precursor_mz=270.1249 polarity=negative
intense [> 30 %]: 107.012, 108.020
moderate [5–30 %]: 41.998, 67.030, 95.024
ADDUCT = [M-H]-
FORMULA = C15H17N3O2
SMILES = Cn1cc(NC(=O)c2cccc(C3CCOC3)c2)cn1
NAME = N-(1-methyl-1H-pyrazol-4-yl)-3-(oxolan-3-yl)benzamide
INSTRUMENT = Orbitrap ID-X
COLLISION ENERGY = NCE 60%
